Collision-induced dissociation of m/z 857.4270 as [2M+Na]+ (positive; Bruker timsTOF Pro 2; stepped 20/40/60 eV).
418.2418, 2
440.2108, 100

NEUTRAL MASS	417.2198
FORMULA	C21H31N5O2S
PRECURSOR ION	C42H62N10NaO4S2+
